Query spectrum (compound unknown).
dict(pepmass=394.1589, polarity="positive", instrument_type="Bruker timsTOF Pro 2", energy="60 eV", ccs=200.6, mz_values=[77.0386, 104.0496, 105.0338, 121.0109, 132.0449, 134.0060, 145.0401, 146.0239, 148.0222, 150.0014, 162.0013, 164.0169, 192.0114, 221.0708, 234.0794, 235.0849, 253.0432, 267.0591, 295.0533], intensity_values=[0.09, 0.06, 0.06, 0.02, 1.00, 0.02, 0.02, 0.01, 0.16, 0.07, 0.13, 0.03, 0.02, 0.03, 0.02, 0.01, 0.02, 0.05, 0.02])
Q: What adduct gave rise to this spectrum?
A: [M+H]+
Q: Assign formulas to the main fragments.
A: 267.0591 C15H11N2OS+, 162.0013 C8H4NOS+, 77.0386 C6H5+
Q: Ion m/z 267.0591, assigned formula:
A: C15H11N2OS+
Q: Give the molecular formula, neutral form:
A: C22H23N3O2S
Q: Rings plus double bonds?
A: 13
Q: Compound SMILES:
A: O=C(CSc1nc2ccccc2c(=O)n1-c1ccccc1)NC1CCCCC1
Q: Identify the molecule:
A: N-cyclohexyl-2-[(4-oxo-3-phenyl-3,4-dihydroquinazolin-2-yl)sulfanyl]acetamide
